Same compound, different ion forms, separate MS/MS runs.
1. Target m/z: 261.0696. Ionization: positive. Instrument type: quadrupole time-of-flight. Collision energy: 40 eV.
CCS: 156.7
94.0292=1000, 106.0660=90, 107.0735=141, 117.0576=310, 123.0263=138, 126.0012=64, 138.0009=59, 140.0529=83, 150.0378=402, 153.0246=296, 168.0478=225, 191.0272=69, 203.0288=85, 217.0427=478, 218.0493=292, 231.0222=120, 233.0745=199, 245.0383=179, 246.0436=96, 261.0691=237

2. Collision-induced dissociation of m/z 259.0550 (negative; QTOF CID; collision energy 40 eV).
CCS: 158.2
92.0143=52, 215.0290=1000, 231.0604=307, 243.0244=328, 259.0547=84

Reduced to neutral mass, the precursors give 260.0623 from 261.0696 as [M+H]+; 260.0623 from 259.0550 as [M-H]-.
FORMULA: C13H12N2O2S
FRAGMENTS: from the [M+H]+ precursor, 245.0383 C12H9N2O2S+, 233.0745 C12H13N2OS+, 231.0222 C11H7N2O2S+, 218.0493 C11H10N2OS+, 217.0427 C11H9N2OS+
SMILES: CC(C)c1csc2nc(-c3ccoc3)[nH]c(=O)c12
